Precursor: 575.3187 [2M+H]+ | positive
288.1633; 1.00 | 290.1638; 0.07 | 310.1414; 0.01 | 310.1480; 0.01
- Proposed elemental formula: C14H25NO3S
- Identify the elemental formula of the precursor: C28H51N2O6S2+
- double_bond_equivalents: 3
- Instrument: Bruker timsTOF Pro 2
- Energy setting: 20 eV
- Collision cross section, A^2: 233.2
